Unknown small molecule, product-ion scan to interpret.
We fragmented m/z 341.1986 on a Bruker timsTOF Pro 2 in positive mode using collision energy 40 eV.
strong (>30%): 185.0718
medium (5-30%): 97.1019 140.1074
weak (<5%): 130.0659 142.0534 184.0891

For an [M+H]+ ion, the uncharged species has mass 341.1986 - 1.0073 = 340.1913 Da.
Of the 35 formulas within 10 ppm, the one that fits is C19H24N4O2 (+4.1 ppm, RDBE 10).
Top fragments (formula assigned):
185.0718 C11H9N2O+, loss of C8H16N2O
142.0534 C9H6N2+, loss of C10H19N2O2
140.1074 C8H14NO+, loss of C11H11N3O
97.1019 C7H13+, loss of C12H12N4O2
Which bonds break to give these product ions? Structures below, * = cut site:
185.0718 *C(=O)c1cc(C)n(-c2ccccc2)n1
142.0534 *c1cc(*)n(-c2ccccc2)n1
140.1074 *C1C(=O)NCC1(CC)CC
With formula C19H24N4O2, the structure that explains the spectrum is c1c(C(=O)NC2C(=O)NCC2(CC)CC)nn(-c2ccccc2)c1C.
